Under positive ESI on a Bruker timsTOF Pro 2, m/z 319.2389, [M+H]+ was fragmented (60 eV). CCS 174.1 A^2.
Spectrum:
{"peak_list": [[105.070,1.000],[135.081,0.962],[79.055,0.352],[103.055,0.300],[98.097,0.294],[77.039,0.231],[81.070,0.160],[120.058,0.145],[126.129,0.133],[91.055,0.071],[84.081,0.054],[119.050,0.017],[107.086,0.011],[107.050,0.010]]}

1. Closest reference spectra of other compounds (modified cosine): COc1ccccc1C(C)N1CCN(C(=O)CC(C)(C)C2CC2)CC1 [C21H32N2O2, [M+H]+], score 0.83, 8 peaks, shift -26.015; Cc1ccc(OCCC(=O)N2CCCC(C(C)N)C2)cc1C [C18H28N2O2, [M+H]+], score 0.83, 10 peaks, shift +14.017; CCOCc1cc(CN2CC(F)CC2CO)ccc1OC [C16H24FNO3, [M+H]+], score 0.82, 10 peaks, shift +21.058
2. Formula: C19H30N2O2
3. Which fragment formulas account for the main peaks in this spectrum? 135.081 C9H11O+, 105.070 C8H9+, 79.055 C6H7+
4. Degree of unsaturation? 6
5. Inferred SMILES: COc1ccccc1C(C)CC(=O)NC1CCCCC1N(C)C
